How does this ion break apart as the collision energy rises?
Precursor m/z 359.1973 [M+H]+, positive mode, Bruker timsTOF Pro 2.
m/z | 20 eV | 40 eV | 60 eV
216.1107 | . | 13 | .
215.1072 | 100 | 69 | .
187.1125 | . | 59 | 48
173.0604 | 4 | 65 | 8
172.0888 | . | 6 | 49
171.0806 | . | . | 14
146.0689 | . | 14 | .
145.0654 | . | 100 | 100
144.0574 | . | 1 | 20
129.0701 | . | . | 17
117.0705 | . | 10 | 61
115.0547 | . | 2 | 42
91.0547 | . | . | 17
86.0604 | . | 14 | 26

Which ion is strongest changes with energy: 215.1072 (C14H15O2+) at the low end, 145.0654 (C10H9O+) at the high end.
What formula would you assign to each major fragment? 215.1072 C14H15O2+, 187.1125 C13H15O+, 173.0604 C11H9O2+, 172.0888 C12H12O+, 171.0806 C12H11O+, 145.0654 C10H9O+, 144.0574 C10H8O+, 129.0701 C10H9+. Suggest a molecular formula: C20H26N2O4. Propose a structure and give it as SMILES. CNC(=O)C1CN(C(=O)Cc2coc3cc(C)c(C(C)C)cc23)CCO1.
